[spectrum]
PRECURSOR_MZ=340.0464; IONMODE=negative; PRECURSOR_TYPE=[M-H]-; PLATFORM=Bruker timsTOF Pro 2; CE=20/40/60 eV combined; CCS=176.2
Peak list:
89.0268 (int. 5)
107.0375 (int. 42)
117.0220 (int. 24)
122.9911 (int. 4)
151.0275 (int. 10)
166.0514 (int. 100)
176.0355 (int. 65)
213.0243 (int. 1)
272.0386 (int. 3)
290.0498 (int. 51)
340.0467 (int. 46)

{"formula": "C15H13F2NO4S", "name": "methyl 3-(difluoromethoxy)-4-[2-(thiophen-3-yl)acetamido]benzoate", "smiles": "COC(=O)c1ccc(NC(=O)Cc2ccsc2)c(OC(F)F)c1"}
